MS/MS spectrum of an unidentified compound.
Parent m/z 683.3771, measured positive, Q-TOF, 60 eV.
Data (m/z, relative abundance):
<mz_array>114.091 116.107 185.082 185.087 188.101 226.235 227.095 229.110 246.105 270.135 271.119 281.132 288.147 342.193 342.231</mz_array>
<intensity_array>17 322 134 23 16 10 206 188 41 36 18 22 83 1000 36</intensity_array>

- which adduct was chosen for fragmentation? [2M+H]+
- Neutral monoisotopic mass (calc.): 341.1852
- Precursor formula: C36H47N10O4+
- Fragmentation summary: 342.193 C18H24N5O2+; 185.082 C10H9N4+; 116.107 C6H14NO+
- Identify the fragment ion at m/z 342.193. C18H24N5O2+
- Molecular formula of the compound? C18H23N5O2
- What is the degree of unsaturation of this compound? 10
- Does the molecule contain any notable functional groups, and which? amide, nitrile, morpholine, pyrazole, pyrimidine
- Enter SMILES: CCC1CN(C(=O)CCc2c(C)nc3c(C#N)cnn3c2C)CCO1
